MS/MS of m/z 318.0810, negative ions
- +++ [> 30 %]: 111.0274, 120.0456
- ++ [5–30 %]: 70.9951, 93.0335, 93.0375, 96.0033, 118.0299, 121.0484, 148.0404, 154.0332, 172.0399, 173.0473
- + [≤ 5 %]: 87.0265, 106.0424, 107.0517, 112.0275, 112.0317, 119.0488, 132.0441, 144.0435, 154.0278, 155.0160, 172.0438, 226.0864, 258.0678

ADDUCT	[M-H]-
FORMULA	C16H17NO4S
FRAGMENTS	172.0399 C10H6NO2-, 154.0332 C7H8NOS-, 148.0404 C8H6NO2-, 120.0456 C7H6NO-, 118.0299 C7H4NO-, 111.0274 C6H7S-, 96.0033 C5H4S-, 93.0335 C6H5O-
GROUPS	carboxylic acid, amide, benzene ring, thiophene
SMILES	Cc1scc(C(=O)NCc2cccc(OCC(=O)O)c2)c1C
INSTRUMENT	Bruker timsTOF Pro 2
COLLISION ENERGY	60 eV
CCS	176.8
